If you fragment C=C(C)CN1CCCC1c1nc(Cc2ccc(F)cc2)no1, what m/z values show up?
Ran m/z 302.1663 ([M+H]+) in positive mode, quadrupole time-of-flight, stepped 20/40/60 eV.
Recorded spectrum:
strong (above 30% of base peak):
124.1125 [C8H14N+]
medium (5-30%):
109.0452 [C7H6F+] 302.1664 [C17H21FN3O+]
weak (below 5%):
122.0970 [C8H12N+] 70.0651 [C4H8N+]
Collision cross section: 171.2
